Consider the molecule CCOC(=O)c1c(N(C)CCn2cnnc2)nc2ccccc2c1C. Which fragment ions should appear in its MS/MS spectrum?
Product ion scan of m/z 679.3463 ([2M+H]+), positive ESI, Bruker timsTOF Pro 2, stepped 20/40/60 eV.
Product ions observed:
243.1133 30 C14H15N2O2+
271.1454 100 C16H19N2O2+
271.1534 26
CCS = 243.7
